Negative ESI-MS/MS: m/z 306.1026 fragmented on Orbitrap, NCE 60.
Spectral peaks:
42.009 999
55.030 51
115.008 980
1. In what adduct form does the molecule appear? [M-H]-
2. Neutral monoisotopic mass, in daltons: 307.1103
3. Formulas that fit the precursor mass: C13H17N5O2S (-1.4 ppm), C8H18ClN9S (+1.4 ppm), C11H11F2N9 (-2.2 ppm), C8H17F4N5OS (+2.9 ppm), C9H20ClF2N3O4 (-3.8 ppm); 20 CHNOPSFCl formulas within 5 ppm
4. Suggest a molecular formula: C13H17N5O2S
5. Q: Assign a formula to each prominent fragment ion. 115.008 C2H3N4S-
6. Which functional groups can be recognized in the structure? amide; thioether; benzene ring
7. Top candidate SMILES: CCOc1ccc(NC(=O)C(C)Sc2nnnn2C)cc1
8. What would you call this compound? N-(4-ethoxyphenyl)-2-[(1-methyl-1H-tetrazol-5-yl)thio]propanamide
